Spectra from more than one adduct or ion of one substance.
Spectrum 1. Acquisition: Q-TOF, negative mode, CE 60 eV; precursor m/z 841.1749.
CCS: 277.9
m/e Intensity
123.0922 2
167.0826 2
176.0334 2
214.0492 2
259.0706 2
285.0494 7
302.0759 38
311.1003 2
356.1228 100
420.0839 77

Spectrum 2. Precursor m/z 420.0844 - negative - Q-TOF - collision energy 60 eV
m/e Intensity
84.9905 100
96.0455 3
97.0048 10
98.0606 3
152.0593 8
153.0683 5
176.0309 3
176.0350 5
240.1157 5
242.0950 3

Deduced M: 421.0911 from 841.1749 as [2M-H]-; 421.0917 from 420.0844 as [M-H]-.
formula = C16H18F3N3O5S
fragments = from the [2M-H]- precursor, 356.1228 C16H17F3N3O3-, 302.0759 C12H11F3N3O3-, 285.0494 C12H8F3N2O3-
smiles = O=C(NCC1CS(=O)(=O)C1)NC1CCN(c2cccc(OC(F)(F)F)c2)C1=O
name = 3-[(1,1-dioxo-1lambda6-thietan-3-yl)methyl]-1-{2-oxo-1-[3-(trifluoromethoxy)phenyl]pyrrolidin-3-yl}urea
